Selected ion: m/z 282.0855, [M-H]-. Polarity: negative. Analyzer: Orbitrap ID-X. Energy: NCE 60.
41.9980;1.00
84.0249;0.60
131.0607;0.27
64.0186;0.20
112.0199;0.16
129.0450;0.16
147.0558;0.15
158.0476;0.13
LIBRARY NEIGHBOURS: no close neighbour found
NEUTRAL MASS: 283.0932
FORMULA: C13H12F3N3O
PRECURSOR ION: C13H11F3N3O-
FRAGMENTS: 131.0607 C8H7N2-; 84.0249 C4H3FN-; 41.9980 CNO-
DIAGNOSTIC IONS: 41.9980 = cyanate
SMILES: n1cccc2c(CC(=O)N3CC(C(F)(F)F)C3)c[nH]c12
